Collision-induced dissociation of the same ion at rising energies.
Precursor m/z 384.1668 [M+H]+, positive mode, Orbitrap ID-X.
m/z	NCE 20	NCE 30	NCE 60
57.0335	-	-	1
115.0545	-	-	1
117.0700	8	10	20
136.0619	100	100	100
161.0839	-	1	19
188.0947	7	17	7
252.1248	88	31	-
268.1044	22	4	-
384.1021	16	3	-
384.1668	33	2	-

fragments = 268.1044 C10H14N5O4+; 252.1248 C14H14N5+; 136.0619 C5H6N5+; 117.0700 C9H9+
formula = C19H21N5O4
smiles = OCC1OC(n2cnc3c(NC4CCc5ccccc54)ncnc32)C(O)C1O
